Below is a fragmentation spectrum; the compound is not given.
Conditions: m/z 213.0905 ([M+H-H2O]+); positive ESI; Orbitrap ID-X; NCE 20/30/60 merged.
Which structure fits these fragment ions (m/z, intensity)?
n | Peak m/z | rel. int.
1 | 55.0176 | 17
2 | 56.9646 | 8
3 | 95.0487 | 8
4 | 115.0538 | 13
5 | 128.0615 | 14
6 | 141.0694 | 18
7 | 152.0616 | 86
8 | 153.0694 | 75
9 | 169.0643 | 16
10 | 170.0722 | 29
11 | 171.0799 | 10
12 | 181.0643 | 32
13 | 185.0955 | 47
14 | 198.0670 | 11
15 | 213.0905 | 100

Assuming [M+H-H2O]+, what neutral mass results? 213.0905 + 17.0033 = 230.0938 Da.
Within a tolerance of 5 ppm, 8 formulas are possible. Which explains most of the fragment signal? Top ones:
C14H14O3 -2.2 ppm, 98%
C8H15N4O2P +2.3 ppm, 67%
C5H16FN4O3P -2.7 ppm, 94%
C7H11FN6O2 +4.5 ppm, 75%
C14H14O3 was retained as the molecular formula: -2.2 ppm, RDBE 8, best fragment agreement.
Explained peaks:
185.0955 C13H13O+, loss of carbon monoxide (CO)
181.0643 C13H9O+, loss of methanol (CH4O)
170.0722 C12H10O+, loss of C2H3O
153.0694 C12H9+, loss of C2H4O2
152.0616 C12H8+, loss of C2H5O2
Compound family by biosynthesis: Shikimates and Phenylpropanoids / Styrylpyrones / Kavalactones and derivatives
What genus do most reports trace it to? Piper
Identification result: Kawain (C14H14O3) with SMILES COC1=CC(=O)OC(C=Cc2ccccc2)C1.
